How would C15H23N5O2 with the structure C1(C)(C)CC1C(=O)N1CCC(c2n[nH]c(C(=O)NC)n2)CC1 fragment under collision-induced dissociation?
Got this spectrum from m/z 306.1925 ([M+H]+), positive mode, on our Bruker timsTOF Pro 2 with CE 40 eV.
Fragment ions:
94.0655  7% (C6H8N+)
97.0652  28% (C6H9O+)
108.0690  2% (C6H8N2+)
123.0921  29%
134.0610  3%
136.0882  3% (C7H10N3+)
162.0664  7% (C8H8N3O+)
179.0938  97% (C8H11N4O+)
192.1254  4% (C9H14N5+)
205.0753  2%
208.1189  7% (C9H14N5O+)
210.1357  100% (C9H16N5O+)
Collision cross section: 178.6
